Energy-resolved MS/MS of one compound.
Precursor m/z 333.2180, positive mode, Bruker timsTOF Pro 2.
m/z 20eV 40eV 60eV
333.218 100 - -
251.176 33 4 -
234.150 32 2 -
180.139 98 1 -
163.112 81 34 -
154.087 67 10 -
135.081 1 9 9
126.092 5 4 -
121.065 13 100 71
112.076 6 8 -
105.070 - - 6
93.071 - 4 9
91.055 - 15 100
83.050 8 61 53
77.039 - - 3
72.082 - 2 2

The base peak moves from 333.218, C19H29N2O3+, at the lowest energy to 91.055, C7H7+, at the highest.
Identify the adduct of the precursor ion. [M+H]+. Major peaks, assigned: 251.176 C14H23N2O2+, 234.150 C14H20NO2+, 180.139 C11H18NO+, 163.112 C11H15O+, 154.087 C8H12NO2+, 91.055 C7H7+, 83.050 C5H7O+. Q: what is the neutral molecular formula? C19H28N2O3. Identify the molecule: N-[2-(2-methoxyphenyl)-2-methylpropyl]-3-[(2-methylcyclopropyl)formamido]propanamide. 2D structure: COc1ccccc1C(C)(C)CNC(=O)CCNC(=O)C1CC1C.
